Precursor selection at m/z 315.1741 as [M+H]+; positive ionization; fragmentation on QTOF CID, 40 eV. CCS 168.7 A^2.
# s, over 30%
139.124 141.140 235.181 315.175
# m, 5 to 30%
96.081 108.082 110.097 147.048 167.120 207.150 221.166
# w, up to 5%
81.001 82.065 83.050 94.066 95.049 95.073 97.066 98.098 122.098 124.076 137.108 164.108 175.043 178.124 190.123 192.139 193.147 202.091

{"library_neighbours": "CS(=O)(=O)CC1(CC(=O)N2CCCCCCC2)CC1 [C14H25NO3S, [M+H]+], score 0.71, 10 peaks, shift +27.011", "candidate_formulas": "C13H20F2N6O (+0.5 ppm), C15H26N2O3S (+1.3 ppm), C9H27N6O2PS (+4.6 ppm), C14H29Cl2FN2 (-7.5 ppm); 33 CHNOPSFCl formulas within 10 ppm", "formula": "C15H26N2O3S", "smiles": "CN1CC2CN(C(=O)CC3(CS(C)(=O)=O)CC3)CC2(C)C1"}
